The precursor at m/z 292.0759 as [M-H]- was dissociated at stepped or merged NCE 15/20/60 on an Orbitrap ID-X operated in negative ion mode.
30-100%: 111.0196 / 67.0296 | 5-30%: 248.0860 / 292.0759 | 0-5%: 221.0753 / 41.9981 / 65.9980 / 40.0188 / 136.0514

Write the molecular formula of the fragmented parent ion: C13H14N3O3S-
Formula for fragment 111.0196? C4H3N2O2-
Detected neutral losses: CO2 (carbon dioxide) to 248.0860
Formula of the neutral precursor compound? C13H15N3O3S
RDBE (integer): 8
Tentative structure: CCc1ccc(C(=O)NCCn2cnc(C(=O)O)c2)s1
